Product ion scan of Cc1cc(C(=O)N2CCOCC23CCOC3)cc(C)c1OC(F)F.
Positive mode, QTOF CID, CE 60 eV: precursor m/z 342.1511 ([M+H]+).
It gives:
strong (>30%): 149.0603
medium (5-30%): 77.0394 91.0549 93.0706 103.0547 121.0652 123.0609 199.0571
